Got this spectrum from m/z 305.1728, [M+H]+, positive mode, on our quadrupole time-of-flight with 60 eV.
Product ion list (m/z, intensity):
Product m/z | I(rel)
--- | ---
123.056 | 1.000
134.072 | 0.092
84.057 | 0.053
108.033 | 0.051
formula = C14H20N6O2
smiles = CCc1cc(C(=O)N2CC(OC)CC2c2nc(C)n[nH]2)[nH]n1
